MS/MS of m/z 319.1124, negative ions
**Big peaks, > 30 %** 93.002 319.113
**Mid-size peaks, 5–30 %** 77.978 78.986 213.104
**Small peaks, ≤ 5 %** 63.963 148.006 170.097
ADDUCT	[M-H]-
FORMULA	C16H20N2O3S
FRAGMENTS	213.104 C13H13N2O-; 93.002 C2H5O2S-; 78.986 CH3O2S-; 77.978 CH2O2S-
SMILES	CN(Cc1cccc2ccccc12)C(=O)NCCS(C)(=O)=O
NAME	3-(2-methanesulfonylethyl)-1-methyl-1-[(naphthalen-1-yl)methyl]urea
INSTRUMENT	Bruker timsTOF Pro 2
COLLISION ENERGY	20 eV
CCS	177.1
